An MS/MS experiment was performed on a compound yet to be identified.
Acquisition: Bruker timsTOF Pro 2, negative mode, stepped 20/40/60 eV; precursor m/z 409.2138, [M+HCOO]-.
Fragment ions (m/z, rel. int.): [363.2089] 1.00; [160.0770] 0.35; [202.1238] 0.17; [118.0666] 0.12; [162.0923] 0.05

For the [M+HCOO]- case the neutral comes to 409.2138 - 44.9982 = 364.2156 Da.
10 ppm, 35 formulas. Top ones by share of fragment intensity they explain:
C16H28N8S -0.5 ppm, 100%
C23H28N2O2 +1.4 ppm, 100%
C19H24N8 +8.8 ppm, 100%
While C23H28N2O2 and C19H24N8 explain an equal share of the peaks, the assignment goes to C23H28N2O2 (+1.4 ppm, RDBE 11).
Major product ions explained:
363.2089 C23H27N2O2-, loss of formic acid from the adduct (CH2O2)
202.1238 C13H16NO-, loss of C11H13NO3
162.0923 C10H12NO-, loss of C14H17NO3
160.0770 C10H10NO-, loss of C14H19NO3
118.0666 C8H8N-, loss of C16H21NO4
Suggested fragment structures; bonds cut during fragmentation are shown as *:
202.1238 *N(Cc1ccccc1)C(=O)C1CCCC1
162.0923 *C(C)c1cccc(NC(C)=O)c1
160.0770 *C(C)c1cccc(NC(C)=O)c1
118.0666 *Nc1cccc(C(*)C)c1
The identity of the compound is CC(=O)Nc1cccc(C(C)N(Cc2ccccc2)C(=O)C2CCCC2)c1, formula C23H28N2O2.
